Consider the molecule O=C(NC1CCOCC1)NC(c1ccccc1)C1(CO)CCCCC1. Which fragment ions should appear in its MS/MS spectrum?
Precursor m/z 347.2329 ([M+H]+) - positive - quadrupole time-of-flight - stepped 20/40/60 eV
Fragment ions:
117.0704:100[C9H9+] 145.0975:93[C6H13N2O2+] 102.0920:67[C5H12NO+] 185.1330:44[C14H17+] 91.0550:44[C7H7+] 143.0861:31[C11H11+] 129.0703:29[C10H9+] 347.2337:18[C20H31N2O3+] 128.0625:16[C10H8+] 115.0547:15[C9H7+] 85.0656:12[C5H9O+] 103.0548:11[C8H7+]
